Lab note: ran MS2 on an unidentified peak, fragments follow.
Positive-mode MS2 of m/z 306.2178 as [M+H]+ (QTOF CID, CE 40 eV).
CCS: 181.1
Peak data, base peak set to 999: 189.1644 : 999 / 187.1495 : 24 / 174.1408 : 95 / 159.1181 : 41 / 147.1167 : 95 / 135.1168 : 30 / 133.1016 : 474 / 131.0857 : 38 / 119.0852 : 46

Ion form [M+H]+; neutral M computed as 306.2178 - 1.0073 = 305.2105.
Note: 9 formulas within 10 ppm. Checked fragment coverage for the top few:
C17H27N3O2 +0.6 ppm, 100%
C14H28FN3O3 -3.1 ppm, 9%
C10H24FN9O +5.7 ppm, 70%
C13H23N9 +9.4 ppm, 44%
Note: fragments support C17H27N3O2 best. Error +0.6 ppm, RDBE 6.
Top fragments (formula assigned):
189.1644 C14H21+, loss of C3H7N3O2
174.1408 C13H18+, loss of C4H10N3O2
159.1181 C12H15+, loss of C5H13N3O2
147.1167 C11H15+, loss of C6H13N3O2
133.1016 C10H13+, loss of C7H15N3O2
131.0857 C10H11+, loss of C7H17N3O2
119.0852 C9H11+, loss of C8H17N3O2
Note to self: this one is C(NC(N)=O)C(=O)NCCc1c(C)cc(C(C)(C)C)cc1C, C17H27N3O2.
